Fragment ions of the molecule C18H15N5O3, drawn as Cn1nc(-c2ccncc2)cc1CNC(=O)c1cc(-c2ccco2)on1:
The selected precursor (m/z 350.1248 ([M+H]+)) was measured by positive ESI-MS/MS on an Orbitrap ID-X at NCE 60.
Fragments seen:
172.087 798
173.082 31
173.095 236
187.098 80
188.106 23
215.093 999
